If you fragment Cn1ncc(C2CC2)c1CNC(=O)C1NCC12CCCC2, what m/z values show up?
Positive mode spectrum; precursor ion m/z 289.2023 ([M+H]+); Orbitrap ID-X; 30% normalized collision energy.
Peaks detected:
mass/charge	rel_int
94.0649	8
95.0853	3
108.0806	5
109.0646	2
110.0962	17
123.0915	6
135.0915	100
138.0913	2
152.1182	2
167.1180	7
